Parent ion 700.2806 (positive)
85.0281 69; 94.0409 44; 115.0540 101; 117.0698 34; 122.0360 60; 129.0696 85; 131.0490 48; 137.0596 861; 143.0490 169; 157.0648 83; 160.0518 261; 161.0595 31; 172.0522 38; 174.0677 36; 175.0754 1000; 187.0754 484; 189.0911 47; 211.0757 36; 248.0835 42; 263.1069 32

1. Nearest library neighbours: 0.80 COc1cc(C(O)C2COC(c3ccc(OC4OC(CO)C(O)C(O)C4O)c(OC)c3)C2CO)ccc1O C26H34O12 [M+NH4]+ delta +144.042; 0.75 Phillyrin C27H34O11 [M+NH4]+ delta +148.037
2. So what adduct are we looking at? [M+NH4]+
3. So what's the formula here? C32H42O16
4. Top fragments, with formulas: 187.0754 C12H11O2+, 175.0754 C11H11O2+, 160.0518 C10H8O2+, 157.0648 C11H9O+, 143.0490 C10H7O+, 137.0596 C8H9O2+, 129.0696 C10H9+, 115.0540 C9H7+
5. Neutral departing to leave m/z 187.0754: C20H35NO14
6. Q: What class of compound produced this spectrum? Lignans, neolignans and related compounds / Lignan glycosides
7. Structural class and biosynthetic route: Shikimates and Phenylpropanoids; Lignans
8. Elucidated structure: COc1cc(C2OCC3C(c4ccc(OC5OC(CO)C(O)C(O)C5O)c(OC)c4)OCC23)ccc1OC1OC(CO)C(O)C(O)C1O
9. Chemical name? Pinoresinol diglucoside
10. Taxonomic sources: Eucommia ulmoides, Sedum sarmentosum, Eleutherococcus senticosus
11. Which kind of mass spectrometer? Orbitrap ID-X
12. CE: NCE 60%
